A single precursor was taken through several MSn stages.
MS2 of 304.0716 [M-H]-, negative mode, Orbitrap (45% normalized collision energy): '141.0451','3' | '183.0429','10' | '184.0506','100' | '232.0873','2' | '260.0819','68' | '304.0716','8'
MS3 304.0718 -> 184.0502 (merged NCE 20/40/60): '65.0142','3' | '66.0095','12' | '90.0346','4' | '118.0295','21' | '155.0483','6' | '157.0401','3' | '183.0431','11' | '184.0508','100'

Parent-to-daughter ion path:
C17H10N3O3- -(C7H4O2)-> C10H6N3O-
formula	C17H11N3O3
smiles	c12ccccc1oc1c(Nc3cccc(C(=O)O)c3)ncnc12
